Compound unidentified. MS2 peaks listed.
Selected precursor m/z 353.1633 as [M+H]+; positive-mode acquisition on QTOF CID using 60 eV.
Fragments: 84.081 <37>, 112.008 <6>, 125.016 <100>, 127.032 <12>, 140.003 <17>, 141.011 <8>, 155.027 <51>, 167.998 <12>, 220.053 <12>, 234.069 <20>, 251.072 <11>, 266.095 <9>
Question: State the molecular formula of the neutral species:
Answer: C18H25ClN2O3
Question: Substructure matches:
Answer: amide, methoxy, tertiary amine, benzene ring, morpholine, pyrrolidine, aryl chloride
Question: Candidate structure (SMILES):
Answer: N1(CC2CCCN2C(=O)Cc2cc(Cl)ccc2OC)CCOCC1
